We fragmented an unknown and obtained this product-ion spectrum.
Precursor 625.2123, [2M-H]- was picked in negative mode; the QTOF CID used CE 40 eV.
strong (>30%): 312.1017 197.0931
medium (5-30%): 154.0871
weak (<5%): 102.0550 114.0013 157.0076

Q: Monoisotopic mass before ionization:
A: 313.1096
Q: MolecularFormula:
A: C13H19N3O4S
Q: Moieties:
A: carboxylic acid, amide, methoxy, tertiary amine
Q: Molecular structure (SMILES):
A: CCN(CC(=O)O)C1CC(NC(=O)c2cc(OC)ns2)C1
